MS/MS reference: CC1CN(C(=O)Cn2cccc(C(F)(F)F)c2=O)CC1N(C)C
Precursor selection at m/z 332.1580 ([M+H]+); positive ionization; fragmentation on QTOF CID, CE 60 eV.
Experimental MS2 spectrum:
abundant (30-100%): 146.022 [C6H3F3N+], 148.037 [C6H5F3N+]. less abundant (5-30%): 128.031 [C6H4F2N+], 176.033 [C7H5F3NO+]. low abundance (0-5%): 84.081 [C5H10N+], 87.092 [C4H11N2+], 101.020, 126.015 [C6H2F2N+].
